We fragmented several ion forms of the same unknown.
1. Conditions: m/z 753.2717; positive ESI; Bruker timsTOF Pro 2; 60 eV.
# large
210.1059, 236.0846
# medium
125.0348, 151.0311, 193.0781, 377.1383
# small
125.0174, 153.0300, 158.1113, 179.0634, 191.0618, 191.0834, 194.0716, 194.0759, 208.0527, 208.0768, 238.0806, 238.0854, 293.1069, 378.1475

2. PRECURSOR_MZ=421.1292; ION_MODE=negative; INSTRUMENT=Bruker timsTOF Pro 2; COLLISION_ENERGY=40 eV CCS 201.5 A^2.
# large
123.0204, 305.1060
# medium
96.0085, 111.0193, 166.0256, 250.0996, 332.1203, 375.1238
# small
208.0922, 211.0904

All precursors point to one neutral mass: 376.1322 from 753.2717 as [2M+H]+, 376.1310 from 421.1292 as [M+HCOO]-.
Formula: C18H21ClN4O3
Fragments: from the [2M+H]+ precursor, 236.0846 C13H15ClNO+, 210.1059 C12H17ClN+, 193.0781 C12H14Cl+, 151.0311 C9H8Cl+, 125.0348 C5H5N2O2+
Smiles: CC1(c2ccc(Cl)cc2)CCN(C(=O)NCc2cc(C(N)=O)no2)CC1
